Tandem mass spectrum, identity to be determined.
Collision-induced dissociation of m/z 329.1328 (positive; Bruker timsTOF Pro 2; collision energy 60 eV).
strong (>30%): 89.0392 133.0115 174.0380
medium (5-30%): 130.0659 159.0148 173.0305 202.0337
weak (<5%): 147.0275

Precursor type [M+H]+; M(neutral) = 329.1328 - 1.0073 = 328.1255 Da.
Elemental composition C18H20N2O2S (+3.0 ppm, RDBE 10), picked from 59 formulas within 10 ppm.
Candidate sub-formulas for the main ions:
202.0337 C11H8NOS+, loss of C7H13NO
174.0380 C10H8NS+, loss of C8H13NO2
173.0305 C10H7NS+, loss of C8H14NO2
159.0148 C9H5NS+, loss of C9H16NO2
130.0659 C9H8N+, loss of C9H13NO2S
89.0392 C7H5+, loss of C11H16N2O2S
Formula C18H20N2O2S - structure c1sc(C)nc1-c1ccc(C(=O)NC2CC2C2CCCO2)cc1.
